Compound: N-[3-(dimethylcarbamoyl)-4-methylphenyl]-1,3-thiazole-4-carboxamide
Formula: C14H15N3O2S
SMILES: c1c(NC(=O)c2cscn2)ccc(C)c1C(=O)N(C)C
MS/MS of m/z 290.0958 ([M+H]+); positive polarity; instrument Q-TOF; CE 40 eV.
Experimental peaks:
# intense (>30%)
111.985 [C4H2NOS+]
# moderate (5-30%)
72.044 [C3H6NO+],83.990 [C3H2NS+],217.044 [C11H9N2OS+],245.038 [C12H9N2O2S+]
# faint (<5%)
184.063,189.048 [C10H9N2S+],272.085 [C14H14N3OS+]
CCS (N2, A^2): 168.8
